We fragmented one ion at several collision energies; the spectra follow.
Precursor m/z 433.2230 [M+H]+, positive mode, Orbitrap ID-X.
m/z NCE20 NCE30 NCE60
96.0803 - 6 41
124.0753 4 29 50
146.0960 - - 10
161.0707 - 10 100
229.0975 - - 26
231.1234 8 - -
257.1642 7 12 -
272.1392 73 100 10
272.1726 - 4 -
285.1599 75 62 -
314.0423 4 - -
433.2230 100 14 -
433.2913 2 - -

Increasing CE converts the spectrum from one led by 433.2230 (C25H29N4O3+) to one led by 161.0707 (C9H9N2O+).
Q: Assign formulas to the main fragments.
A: 272.1392 C15H18N3O2+, 257.1642 C16H21N2O+, 229.0975 C13H13N2O2+, 161.0707 C9H9N2O+, 124.0753 C7H10NO+, 96.0803 C6H10N+
Q: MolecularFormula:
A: C25H28N4O3
Q: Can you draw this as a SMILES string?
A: COc1ccc(-c2noc(C3CCN(CC(=O)Nc4ccc5c(c4)CCC5)CC3)n2)cc1
